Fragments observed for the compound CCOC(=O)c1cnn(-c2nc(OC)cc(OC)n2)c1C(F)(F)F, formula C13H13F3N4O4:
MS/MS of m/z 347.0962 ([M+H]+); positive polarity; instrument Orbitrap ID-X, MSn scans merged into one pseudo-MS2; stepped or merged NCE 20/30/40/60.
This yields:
MZ=71.0603; height=191
MZ=83.0239; height=331
MZ=139.0502; height=815
MZ=157.0607; height=363
MZ=279.0526; height=999
MZ=299.0588; height=284
MZ=327.0901; height=209
MZ=347.0963; height=831
